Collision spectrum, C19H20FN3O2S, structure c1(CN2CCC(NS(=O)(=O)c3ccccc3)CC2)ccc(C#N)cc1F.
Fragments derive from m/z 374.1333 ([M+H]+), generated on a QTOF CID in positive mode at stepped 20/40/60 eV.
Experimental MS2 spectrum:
82.065 3
107.029 10
134.041 100
163.067 3
217.114 52
374.134 59
CCS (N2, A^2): 187.0
